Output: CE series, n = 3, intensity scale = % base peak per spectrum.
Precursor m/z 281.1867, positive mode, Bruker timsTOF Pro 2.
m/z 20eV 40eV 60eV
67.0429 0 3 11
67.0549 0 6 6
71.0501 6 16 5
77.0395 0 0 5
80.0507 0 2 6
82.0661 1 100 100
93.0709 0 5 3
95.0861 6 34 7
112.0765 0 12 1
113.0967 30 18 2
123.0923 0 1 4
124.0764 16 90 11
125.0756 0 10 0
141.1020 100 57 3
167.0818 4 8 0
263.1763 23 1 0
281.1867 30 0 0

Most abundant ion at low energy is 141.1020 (C7H13N2O+); at high energy it is 82.0661 (C5H8N+).
Adduct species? [M+H]+
What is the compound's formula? C15H24N2O3
Can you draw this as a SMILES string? C1CCOC(CC)C1C(=O)NCCc1c(C)noc1C
